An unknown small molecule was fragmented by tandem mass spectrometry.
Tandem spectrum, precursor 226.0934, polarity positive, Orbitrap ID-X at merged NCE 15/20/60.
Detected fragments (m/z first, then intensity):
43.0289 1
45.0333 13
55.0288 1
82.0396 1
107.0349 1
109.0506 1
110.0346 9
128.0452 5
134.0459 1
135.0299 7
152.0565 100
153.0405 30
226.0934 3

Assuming [M+H]+, what neutral mass results? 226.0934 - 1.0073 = 225.0861 Da.
Within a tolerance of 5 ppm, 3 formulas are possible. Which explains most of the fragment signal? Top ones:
C8H11N5O3 -0.3 ppm, 100%
C6H13F2N5S +0.7 ppm, 2%
C8H19NO2S2 +1.8 ppm, 8%
C8H19NO2S2 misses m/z 109.0506; C8H11N5O3 gets it as C4H5N4+.
C8H11N5O3 is favoured by the fragmentation data (-0.3 ppm; RDBE 6).
Assigned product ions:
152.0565 C5H6N5O+, loss of C3H6O2; protonated guanine
135.0299 C5H3N4O+, loss of C3H9NO2
45.0333 C2H5O+, loss of C6H7N5O2
The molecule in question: acyclovir (C8H11N5O3), SMILES Nc1nc(=O)c2ncn(COCCO)c2[nH]1.
Structural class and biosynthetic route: Alkaloids / Pseudoalkaloids
What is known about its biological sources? Epicoccum nigrum
